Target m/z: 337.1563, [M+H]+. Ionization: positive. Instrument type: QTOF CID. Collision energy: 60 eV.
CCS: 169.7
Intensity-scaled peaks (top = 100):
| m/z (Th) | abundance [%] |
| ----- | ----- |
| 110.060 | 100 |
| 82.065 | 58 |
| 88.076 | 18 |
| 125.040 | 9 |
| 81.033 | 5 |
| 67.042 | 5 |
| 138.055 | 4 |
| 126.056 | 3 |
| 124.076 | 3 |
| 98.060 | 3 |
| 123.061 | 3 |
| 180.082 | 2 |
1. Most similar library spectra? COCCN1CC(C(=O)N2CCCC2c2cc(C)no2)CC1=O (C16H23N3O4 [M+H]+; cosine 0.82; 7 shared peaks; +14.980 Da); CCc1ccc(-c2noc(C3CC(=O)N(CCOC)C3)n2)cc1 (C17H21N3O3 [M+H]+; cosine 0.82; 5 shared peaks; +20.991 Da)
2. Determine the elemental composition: C17H21FN2O4
3. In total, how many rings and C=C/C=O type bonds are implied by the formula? 8
4. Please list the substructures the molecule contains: amide; lactam; methoxy; benzene ring; aryl fluoride
5. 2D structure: COCCN1CC(C(=O)N2CCOc3c(F)cccc3C2)CC1=O
